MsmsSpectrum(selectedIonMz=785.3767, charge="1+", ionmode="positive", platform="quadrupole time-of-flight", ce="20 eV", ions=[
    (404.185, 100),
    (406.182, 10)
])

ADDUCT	[2M+Na]+
FORMULA	C16H27N7O2S
